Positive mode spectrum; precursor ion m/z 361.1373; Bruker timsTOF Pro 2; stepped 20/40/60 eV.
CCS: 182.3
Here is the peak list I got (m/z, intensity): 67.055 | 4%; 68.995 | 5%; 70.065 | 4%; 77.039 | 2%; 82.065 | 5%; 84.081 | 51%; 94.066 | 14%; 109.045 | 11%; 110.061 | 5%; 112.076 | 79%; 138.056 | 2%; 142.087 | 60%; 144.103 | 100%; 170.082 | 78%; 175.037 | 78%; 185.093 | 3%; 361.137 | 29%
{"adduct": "[M+H]+", "formula": "C16H19F3N2O4", "name": "methyl 1-({[4-(trifluoromethoxy)phenyl]methyl}carbamoyl)piperidine-4-carboxylate", "smiles": "FC(F)(F)Oc1ccc(CNC(=O)N2CCC(C(=O)OC)CC2)cc1"}
